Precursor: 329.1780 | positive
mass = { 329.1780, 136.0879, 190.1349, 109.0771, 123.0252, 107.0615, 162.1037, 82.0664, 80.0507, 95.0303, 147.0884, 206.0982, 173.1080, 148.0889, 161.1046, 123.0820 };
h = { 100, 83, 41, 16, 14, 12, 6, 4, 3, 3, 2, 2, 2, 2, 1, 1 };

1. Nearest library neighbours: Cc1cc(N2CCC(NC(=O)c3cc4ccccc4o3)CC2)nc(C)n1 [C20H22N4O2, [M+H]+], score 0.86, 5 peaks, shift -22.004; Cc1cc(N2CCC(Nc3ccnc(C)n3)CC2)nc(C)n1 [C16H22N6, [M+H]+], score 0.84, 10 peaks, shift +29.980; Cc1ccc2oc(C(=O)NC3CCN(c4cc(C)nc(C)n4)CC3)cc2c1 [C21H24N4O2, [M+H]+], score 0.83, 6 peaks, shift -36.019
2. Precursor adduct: [M+H]+
3. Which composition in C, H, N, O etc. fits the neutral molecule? C18H21FN4O
4. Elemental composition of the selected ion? C18H22FN4O+
5. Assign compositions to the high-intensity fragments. 123.0252 C7H4FO+; 82.0664 C5H8N+
6. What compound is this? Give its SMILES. C(=O)(NC1CCN(c2nc(C)cnc2C)CC1)c1ccccc1F
7. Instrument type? Bruker timsTOF Pro 2
8. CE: 20/40/60 eV combined
9. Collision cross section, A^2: 183.2
